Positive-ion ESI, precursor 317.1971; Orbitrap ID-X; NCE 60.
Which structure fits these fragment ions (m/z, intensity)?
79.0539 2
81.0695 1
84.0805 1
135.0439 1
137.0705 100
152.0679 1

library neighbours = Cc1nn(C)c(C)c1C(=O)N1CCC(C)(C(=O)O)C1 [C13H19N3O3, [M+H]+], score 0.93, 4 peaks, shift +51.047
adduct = [M+H]+
formula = C17H24N4O2
fragments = 137.0705 C7H9N2O+
smiles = COc1c(C)cnc(CN(C)C(=O)c2c(C)nn(C)c2C)c1C
